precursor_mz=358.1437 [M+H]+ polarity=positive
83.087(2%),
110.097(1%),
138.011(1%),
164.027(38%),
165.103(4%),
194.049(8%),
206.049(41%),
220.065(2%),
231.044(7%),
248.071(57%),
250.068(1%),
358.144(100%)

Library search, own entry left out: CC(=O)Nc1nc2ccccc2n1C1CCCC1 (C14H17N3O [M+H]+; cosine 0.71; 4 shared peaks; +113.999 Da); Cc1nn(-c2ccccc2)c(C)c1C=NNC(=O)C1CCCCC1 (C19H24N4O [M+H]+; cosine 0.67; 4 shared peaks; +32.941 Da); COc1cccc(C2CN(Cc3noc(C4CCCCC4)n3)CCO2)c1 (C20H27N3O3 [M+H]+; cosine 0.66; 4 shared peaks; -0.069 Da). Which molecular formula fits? C18H20ClN5O. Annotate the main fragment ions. 248.071 C11H11ClN5+; 206.049 C10H9ClN3+; 194.049 C9H9ClN3+. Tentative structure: C1CCCC(c2nc(Cn3nnc(-c4ccc(Cl)cc4)c3C)no2)C1. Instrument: Bruker timsTOF Pro 2. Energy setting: 20 eV. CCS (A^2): 190.3.
